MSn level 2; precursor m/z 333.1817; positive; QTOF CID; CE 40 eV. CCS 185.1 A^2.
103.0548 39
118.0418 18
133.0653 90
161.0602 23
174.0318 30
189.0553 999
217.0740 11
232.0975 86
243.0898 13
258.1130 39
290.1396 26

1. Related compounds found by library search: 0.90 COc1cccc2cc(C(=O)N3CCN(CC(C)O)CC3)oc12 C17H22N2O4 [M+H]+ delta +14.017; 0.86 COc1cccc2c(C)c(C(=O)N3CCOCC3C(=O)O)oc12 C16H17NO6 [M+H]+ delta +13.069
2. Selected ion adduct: [M+H]+
3. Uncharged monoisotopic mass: 332.1736
4. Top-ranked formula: C18H24N2O4
5. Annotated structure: COc1cccc2c(C)c(C(=O)N3CCN(CC(C)O)CC3)oc12
